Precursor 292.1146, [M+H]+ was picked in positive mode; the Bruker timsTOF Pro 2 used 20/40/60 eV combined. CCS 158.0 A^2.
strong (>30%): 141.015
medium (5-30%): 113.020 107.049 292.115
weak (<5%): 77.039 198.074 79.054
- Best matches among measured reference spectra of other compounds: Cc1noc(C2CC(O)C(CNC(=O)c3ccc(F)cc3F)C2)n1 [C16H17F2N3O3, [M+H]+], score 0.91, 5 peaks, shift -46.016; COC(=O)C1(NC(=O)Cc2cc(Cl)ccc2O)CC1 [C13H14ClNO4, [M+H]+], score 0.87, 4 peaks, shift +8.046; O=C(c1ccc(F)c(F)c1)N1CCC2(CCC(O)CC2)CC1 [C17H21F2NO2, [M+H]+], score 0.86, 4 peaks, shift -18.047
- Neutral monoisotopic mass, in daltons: 291.1071
- Which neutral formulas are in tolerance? C16H15F2NO2 (+0.8 ppm), C10H17F4NO4 (-7.0 ppm), C8H20ClF2N5S (-7.8 ppm); 33 CHNOPSFCl formulas within 10 ppm
- Which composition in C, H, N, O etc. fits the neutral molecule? C16H15F2NO2
- Formula, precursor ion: C16H16F2NO2+
- Peak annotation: 141.015 C7H3F2O+, 113.020 C6H3F2+, 107.049 C7H7O+
- Please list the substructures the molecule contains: amide; phenol; benzene ring; aryl fluoride
- In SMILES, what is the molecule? O=C(NCCCc1ccc(O)cc1)c1ccc(F)cc1F
- Can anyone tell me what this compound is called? 2,4-difluoro-N-[3-(4-hydroxyphenyl)propyl]benzamide
